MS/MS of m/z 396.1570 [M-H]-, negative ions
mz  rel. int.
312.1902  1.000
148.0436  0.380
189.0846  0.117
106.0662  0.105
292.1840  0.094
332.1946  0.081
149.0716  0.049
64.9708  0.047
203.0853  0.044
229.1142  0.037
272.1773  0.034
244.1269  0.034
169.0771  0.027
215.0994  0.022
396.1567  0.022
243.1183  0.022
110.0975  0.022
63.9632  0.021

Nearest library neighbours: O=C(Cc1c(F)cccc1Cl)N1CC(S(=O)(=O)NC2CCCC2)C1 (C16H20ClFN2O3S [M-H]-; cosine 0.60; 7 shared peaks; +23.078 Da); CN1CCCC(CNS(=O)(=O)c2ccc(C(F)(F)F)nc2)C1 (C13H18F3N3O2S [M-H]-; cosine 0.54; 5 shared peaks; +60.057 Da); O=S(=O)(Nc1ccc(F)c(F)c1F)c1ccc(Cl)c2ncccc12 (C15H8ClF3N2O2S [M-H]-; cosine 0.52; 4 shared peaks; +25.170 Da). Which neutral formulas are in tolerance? C16H26F3N3O3S (-1.1 ppm), C9H26F3N9OS2 (-2.8 ppm), C12H28ClF3N5O2P (+5.4 ppm), C16H29FNO7P (-5.8 ppm); 107 CHNOPSFCl formulas within 10 ppm. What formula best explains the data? C16H26F3N3O3S. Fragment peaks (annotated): 203.0853 C8H15N2O2S-; 189.0846 C8H11F2N2O-; 148.0436 C5H10NO2S-; 106.0662 C7H8N-; 64.9708 HO2S-. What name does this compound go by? N-cyclopentyl-1-[1-(2,2,2-trifluoroethyl)piperidine-4-carbonyl]azetidine-3-sulfonamide. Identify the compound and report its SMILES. C1C(S(=O)(=O)NC2CCCC2)CN1C(=O)C1CCN(CC(F)(F)F)CC1. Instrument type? Bruker timsTOF Pro 2. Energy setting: 40 eV. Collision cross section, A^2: 197.8.
